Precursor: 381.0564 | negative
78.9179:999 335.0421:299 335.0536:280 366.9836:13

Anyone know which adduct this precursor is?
[M+HCOO]-
Which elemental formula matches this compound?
C14H17BrN4O
Fragment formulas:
335.0536 C14H16BrN4O-; 78.9179 Br-
Identify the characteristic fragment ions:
78.9179 = bromide
Which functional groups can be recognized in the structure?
urea; benzene ring; pyrazole; aryl bromide
Annotation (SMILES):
Cc1cccc(CNC(=O)NCc2ccnn2C)c1Br
Which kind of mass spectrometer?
Bruker timsTOF Pro 2
CE:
stepped 20/40/60 eV
Collision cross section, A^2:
194.9
